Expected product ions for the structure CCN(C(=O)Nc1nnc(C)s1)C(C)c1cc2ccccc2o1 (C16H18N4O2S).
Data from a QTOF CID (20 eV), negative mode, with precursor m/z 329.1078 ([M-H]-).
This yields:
big peaks at m/z 188.1084, 329.1087.
mid-size peaks at m/z 196.0762, 271.1199.
small peaks at m/z 170.0620, 229.0949, 256.1080.
CCS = 186.7
